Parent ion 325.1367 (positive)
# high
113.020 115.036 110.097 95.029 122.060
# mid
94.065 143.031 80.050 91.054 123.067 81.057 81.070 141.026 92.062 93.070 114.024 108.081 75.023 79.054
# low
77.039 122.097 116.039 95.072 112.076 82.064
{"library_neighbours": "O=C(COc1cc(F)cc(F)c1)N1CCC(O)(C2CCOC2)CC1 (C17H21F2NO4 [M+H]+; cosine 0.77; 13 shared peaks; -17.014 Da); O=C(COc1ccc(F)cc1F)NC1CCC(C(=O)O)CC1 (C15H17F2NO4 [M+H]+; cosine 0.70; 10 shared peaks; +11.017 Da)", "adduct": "[M+H]+", "candidate_formulas": "C11H22ClFN6S (-1.5 ppm), C7H20F3N6O3P (+2.4 ppm), C16H18F2N2O3 (+2.7 ppm), C10H19F2N6O2P (+5.9 ppm), C14H18ClFN6 (+8.9 ppm); 50 CHNOPSFCl formulas within 10 ppm", "formula": "C16H18F2N2O3", "fragments": "115.036 C6H5F2+; 113.020 C6H3F2+; 110.097 C7H12N+", "smiles": "NC(=O)C12CCCC1CN(C(=O)COc1cc(F)cc(F)c1)C2", "instrument": "Bruker timsTOF Pro 2", "collision_energy": "60 eV", "ccs": "175.1"}
